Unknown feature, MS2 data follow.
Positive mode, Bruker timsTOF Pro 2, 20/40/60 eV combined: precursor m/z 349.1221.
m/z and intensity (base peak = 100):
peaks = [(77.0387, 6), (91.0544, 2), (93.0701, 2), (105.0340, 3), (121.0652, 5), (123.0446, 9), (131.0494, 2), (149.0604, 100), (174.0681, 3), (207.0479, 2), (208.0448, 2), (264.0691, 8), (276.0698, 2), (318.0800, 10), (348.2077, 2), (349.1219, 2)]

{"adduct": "[M+H]+", "neutral_mass": "348.1144", "precursor_ion": "C17H21N2O4S+", "fragments": "318.0800 C16H16NO4S+; 174.0681 C11H10O2+; 149.0604 C9H9O2+; 123.0446 C7H7O2+; 121.0652 C8H9O+; 105.0340 C7H5O+; 77.0387 C6H5+", "formula": "C17H20N2O4S", "smiles": "O1CCOc2cc(CN(C)C(=O)CCn3c(C)csc3=O)ccc21"}
